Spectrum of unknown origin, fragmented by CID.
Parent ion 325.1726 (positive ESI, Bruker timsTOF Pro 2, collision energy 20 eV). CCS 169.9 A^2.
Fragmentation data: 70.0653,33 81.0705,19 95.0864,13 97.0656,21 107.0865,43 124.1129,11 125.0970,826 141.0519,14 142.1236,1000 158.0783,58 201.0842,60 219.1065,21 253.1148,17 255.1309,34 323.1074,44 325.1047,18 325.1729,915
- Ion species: [M+H]+
- Elemental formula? C17H22F2N2O2
- Annotation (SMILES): CC1(C)C(NC(=O)NCCc2cccc(F)c2F)C2CCOC21
